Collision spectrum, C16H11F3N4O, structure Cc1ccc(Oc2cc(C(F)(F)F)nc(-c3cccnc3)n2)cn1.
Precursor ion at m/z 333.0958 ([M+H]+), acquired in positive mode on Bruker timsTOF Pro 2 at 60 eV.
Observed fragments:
105.045 ... 100
78.034 ... 46 C5H4N+
224.044 ... 39 C10H5F3N3+
135.056 ... 38
92.050 ... 29 C6H6N+
110.061 ... 21 C6H8NO+
80.050 ... 16 C5H6N+
129.046 ... 16
